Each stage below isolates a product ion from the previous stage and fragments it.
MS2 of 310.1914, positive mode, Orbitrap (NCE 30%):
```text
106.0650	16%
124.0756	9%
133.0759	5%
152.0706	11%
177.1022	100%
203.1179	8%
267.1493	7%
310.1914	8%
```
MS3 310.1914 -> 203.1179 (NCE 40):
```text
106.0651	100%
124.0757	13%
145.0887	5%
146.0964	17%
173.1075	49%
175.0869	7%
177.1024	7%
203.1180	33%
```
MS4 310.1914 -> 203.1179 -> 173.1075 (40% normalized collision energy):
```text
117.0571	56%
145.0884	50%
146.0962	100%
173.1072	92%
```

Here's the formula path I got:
C19H24N3O+ -(C7H9N)-> C12H15N2O+ -(CH2O)-> C11H13N2+
Question: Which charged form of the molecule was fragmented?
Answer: [M+H]+
Question: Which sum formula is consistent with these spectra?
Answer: C19H23N3O
Question: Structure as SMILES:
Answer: CCc1cccnc1C(=O)N1CCN(c2cccc(C)c2)CC1
